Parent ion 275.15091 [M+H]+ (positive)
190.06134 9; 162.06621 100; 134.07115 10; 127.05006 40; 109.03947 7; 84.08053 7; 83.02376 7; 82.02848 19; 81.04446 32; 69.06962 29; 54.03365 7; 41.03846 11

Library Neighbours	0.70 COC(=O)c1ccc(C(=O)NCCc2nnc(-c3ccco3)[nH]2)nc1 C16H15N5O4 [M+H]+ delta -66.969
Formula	C14H18N4O2
Fragments	162.06621 C8H8N3O+, 134.07115 C7H8N3+, 82.02848 C4H4NO+, 69.06962 C5H9+, 41.03846 C3H5+
Groups	amide, methoxy, piperidine, imidazole
Smiles	COc1ccc2nc(C)c(C(=O)N3CCCCC3)n2n1
Instrument	Orbitrap ID-X
Collision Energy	NCE 60%
